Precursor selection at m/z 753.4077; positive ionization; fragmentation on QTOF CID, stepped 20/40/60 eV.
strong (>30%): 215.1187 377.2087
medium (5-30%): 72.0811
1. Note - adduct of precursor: [2M+H]+
2. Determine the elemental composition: C21H24N6O
3. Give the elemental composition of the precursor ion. C42H49N12O2+
4. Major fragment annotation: 377.2087 C21H25N6O+; 215.1187 C13H15N2O+; 72.0811 C4H10N+
5. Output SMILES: CN(C)CCn1cc(C(=O)NCCNc2ncccc2C#N)c2ccccc21
